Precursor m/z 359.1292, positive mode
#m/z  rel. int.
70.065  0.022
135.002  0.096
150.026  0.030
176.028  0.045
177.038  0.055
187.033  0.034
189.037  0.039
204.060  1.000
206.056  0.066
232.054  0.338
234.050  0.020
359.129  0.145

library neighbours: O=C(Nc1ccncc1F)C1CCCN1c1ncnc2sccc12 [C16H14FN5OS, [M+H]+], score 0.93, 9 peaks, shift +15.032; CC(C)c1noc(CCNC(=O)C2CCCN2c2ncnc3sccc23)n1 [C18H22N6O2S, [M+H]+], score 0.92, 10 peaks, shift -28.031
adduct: [M+H]+
candidate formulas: C16H18N6O2S (+2.0 ppm), C15H20ClF5N2 (-4.5 ppm), C10H20ClF5N4O2 (+6.8 ppm), C12H22Cl2F2N6 (-8.9 ppm); 95 CHNOPSFCl formulas within 10 ppm
formula: C16H18N6O2S
groups: amide; pyrrolidine; thiophene; pyrimidine
smiles: Cc1noc(C(C)NC(=O)C2CCCN2c2ncnc3sccc23)n1
instrument: Bruker timsTOF Pro 2
collision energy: stepped 20/40/60 eV
ccs: 182.3
